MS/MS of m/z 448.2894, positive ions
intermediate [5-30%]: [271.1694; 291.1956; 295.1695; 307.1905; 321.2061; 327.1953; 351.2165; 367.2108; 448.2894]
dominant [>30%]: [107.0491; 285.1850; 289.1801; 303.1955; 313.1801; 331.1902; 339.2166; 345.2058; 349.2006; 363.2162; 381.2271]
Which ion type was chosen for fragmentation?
[M+NH4]+
Candidate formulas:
C16H39N4O7P (-0.1 ppm), C23H39FO4S (+0.6 ppm), C22H38O8 (-2.5 ppm), C25H41Cl2F (-3.2 ppm); 36 CHNOPSFCl formulas within 5 ppm
Elemental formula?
C22H38O8
Which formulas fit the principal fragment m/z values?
363.2162 C21H31O5+, 349.2006 C20H29O5+, 345.2058 C21H29O4+, 331.1902 C20H27O4+, 289.1801 C18H25O3+
Degrees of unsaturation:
4
Which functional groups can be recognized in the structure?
alcohol; methoxy; epoxide
SMILES:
CC1(CCC2(O)C(OC)OC(OC)C2O)C(C)CCC2(C)C1CC(O)C(O)C21CO1
Which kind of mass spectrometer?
Orbitrap ID-X
Collision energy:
15% (normalized)
